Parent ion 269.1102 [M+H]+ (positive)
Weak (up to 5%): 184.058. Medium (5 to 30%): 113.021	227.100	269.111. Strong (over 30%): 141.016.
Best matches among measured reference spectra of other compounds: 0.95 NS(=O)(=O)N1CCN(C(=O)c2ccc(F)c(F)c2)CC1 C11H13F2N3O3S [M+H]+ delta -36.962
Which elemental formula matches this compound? C13H14F2N2O2
Fragment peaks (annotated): 227.100 C11H13F2N2O+, 141.016 C7H3F2O+, 113.021 C6H3F2+
What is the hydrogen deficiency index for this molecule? 7
Proposed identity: 1-[4-(2,4-difluorobenzoyl)piperazin-1-yl]ethan-1-one
Tentative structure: CC(=O)N1CCN(C(=O)c2ccc(F)cc2F)CC1
MS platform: Bruker timsTOF Pro 2
Collision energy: stepped 20/40/60 eV
Collision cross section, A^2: 160.4
